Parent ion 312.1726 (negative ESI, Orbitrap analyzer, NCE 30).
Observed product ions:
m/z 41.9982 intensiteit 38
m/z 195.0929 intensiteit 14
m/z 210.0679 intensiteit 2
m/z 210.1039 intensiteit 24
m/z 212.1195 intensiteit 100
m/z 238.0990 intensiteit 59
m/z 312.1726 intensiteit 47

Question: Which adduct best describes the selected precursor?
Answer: [M-H]-
Question: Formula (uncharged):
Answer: C18H23N3O2
Question: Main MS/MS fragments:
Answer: 238.0990 C14H12N3O-, 212.1195 C13H14N3-, 210.1039 C13H12N3-, 195.0929 C13H11N2-, 41.9982 CNO-
Question: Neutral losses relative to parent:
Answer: C5H8O2 (a Boc group, as isobutene + CO2) to 212.1195
Question: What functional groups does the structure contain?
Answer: carbamate; benzene ring; pyrrolidine; imidazole
Question: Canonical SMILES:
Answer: CC(C)(C)OC(=O)N1CCCC1c1ncc(-c2ccccc2)[nH]1
